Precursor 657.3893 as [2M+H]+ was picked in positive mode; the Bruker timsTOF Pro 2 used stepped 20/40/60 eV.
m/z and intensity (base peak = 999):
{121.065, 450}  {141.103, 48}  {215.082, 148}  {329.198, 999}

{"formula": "C18H24N4O2", "smiles": "c1cc(Cn2cc(C(=O)N3CCC(CNC)C3)cn2)ccc1OC", "name": "[(1-{1-[(4-methoxyphenyl)methyl]-1H-pyrazole-4-carbonyl}pyrrolidin-3-yl)methyl](methyl)amine"}
